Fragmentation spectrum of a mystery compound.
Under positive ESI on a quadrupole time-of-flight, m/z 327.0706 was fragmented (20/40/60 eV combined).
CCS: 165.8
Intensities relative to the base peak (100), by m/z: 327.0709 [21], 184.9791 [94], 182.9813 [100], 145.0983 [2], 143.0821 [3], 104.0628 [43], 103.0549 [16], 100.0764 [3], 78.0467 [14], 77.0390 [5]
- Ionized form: [M+H]+
- Best-fit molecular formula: C14H19BrN2O2
- Output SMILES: Cc1ccc(CN2CC(C)OC(C(N)=O)C2)c(Br)c1
- Any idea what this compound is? (6R)-4-[(2-bromo-4-methylphenyl)methyl]-6-methylmorpholine-2-carboxamide
